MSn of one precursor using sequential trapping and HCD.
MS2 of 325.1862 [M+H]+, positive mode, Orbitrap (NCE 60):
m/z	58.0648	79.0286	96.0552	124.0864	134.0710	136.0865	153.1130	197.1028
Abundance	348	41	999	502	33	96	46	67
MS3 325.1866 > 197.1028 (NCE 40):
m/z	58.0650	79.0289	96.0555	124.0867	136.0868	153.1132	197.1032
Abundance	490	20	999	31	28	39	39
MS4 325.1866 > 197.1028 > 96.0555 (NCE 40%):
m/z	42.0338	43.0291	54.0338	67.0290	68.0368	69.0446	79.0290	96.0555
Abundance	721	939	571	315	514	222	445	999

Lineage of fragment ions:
C15H25N4O4+ -(C7H12O2)-> C8H13N4O2+ -(C4H7NO2)-> C4H6N3+
1. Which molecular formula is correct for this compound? C15H24N4O4
2. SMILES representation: CCOC(=O)n1nc(N)c2c1C(C)(C)N(C(=O)OC(C)(C)C)C2
